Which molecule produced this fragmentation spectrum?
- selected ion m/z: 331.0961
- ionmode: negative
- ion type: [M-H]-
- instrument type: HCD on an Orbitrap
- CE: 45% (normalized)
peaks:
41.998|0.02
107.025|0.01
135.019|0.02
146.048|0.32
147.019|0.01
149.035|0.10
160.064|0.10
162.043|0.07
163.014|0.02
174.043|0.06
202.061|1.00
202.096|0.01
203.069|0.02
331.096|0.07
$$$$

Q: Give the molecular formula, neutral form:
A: C16H17ClN4O2
Q: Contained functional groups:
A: amide; benzene ring; imidazole; aryl chloride
Q: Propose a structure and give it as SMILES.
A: CN(Cc1cc(Cl)cn1C)C(=O)c1ccc2[nH]c(=O)n(C)c2c1
